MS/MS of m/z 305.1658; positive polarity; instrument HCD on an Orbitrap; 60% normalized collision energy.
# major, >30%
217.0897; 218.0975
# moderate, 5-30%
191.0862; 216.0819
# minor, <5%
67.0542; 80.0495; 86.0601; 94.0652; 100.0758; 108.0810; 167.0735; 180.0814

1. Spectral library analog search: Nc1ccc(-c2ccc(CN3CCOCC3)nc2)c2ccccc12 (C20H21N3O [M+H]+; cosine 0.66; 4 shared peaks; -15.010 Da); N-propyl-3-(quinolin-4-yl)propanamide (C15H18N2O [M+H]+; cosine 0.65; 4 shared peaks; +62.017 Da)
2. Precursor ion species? [M+H]+
3. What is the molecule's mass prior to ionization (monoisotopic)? 304.1576
4. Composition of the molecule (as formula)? C20H20N2O
5. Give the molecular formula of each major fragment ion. 218.0975 C16H12N+, 217.0897 C16H11N+, 216.0819 C16H10N+
6. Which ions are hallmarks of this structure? 100.0758 = methylene-morpholinium
7. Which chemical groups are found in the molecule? tertiary amine, benzene ring, indole, morpholine, alkyne
8. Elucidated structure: C(C#CCN1CCOCC1)n1c2ccccc2c2ccccc21
9. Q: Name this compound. 4-(4-carbazol-9-ylbut-2-ynyl)morpholine
